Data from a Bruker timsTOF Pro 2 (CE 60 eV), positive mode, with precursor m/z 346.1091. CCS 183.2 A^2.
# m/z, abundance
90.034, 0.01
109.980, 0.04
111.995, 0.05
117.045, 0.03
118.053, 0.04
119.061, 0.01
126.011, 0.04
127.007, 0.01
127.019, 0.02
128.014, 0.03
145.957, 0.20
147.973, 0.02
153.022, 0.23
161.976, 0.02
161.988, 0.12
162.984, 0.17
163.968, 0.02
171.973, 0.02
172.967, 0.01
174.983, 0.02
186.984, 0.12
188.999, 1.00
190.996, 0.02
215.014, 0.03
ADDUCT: [M+H]+
CANDIDATE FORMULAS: C11H22ClFN3O4P (-0.7 ppm), C13H19F4NO3S (-1.0 ppm), C15H21Cl2N3O2 (+2.1 ppm), C11H21FNO8P (+8.5 ppm), C14H12FN7O3 (+9.4 ppm); 79 CHNOPSFCl formulas within 10 ppm
FORMULA: C15H21Cl2N3O2
FRAGMENTS: 188.999 C7H7Cl2N2+; 153.022 C7H6ClN2+; 145.957 C5H2Cl2N+
SMILES: CCCCC(O)C(=O)N1CCN(c2ncc(Cl)cc2Cl)CC1
NAME: 1-[4-(3,5-dichloropyridin-2-yl)piperazin-1-yl]-2-hydroxyhexan-1-one
